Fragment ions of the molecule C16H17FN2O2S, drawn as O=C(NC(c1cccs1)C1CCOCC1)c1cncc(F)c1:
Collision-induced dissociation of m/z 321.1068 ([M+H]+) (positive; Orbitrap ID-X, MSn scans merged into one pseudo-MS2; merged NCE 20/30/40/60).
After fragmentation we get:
tall, 30-100%: 83.049 [C5H7O+]	91.054	98.040 [C5H5FN+]	135.026 [C8H7S+]	137.042 [C8H9S+]	141.046 [C6H6FN2O+]	163.057 [C10H11S+]	321.107 [C16H18FN2O2S+]. medium, 5-30%: 51.023 [C4H3+]	65.038 [C5H5+]	71.029	97.010 [C5H5S+]	103.054	181.068 [C10H13OS+]	184.076	186.091	204.102 [C12H14NO2+]	212.071	248.092.
